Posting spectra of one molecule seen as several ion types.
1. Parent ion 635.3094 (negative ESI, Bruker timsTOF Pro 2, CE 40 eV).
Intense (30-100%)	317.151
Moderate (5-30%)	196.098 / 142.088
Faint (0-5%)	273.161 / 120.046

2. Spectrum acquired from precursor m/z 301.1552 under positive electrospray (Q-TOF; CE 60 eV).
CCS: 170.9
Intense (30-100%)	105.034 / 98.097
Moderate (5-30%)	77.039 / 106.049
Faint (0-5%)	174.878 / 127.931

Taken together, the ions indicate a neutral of 318.1583 from 635.3094 as [2M-H]-; 318.1585 from 301.1552 as [M+H-H2O]+.
1. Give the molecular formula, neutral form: C17H22N2O4
2. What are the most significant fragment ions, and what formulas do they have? from the [M+H-H2O]+ precursor, 105.034 C7H5O+, 98.097 C6H12N+, 77.039 C6H5+
3. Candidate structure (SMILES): O=C(CCNC(=O)c1ccccc1)NC1(C(=O)O)CCCCC1
